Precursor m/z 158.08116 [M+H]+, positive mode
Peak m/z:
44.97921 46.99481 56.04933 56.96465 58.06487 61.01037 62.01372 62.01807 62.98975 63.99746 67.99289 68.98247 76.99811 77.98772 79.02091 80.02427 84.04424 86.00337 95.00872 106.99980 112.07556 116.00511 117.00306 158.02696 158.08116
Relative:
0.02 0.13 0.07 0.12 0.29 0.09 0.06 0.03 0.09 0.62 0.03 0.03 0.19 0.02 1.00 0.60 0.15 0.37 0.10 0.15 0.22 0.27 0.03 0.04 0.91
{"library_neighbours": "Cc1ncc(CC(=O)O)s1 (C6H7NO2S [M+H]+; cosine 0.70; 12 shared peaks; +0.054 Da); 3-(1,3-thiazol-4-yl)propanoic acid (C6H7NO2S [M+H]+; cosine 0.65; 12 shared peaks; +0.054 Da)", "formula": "C7H11NO3", "precursor_ion": "C7H12NO3+", "name": "1-ethyl-5-oxopyrrolidine-3-carboxylic acid", "smiles": "C(C)N1CC(C(=O)O)CC1=O", "instrument": "Orbitrap ID-X, MSn scans merged into one pseudo-MS2", "collision_energy": "NCE 15/20/30/40/60 merged"}
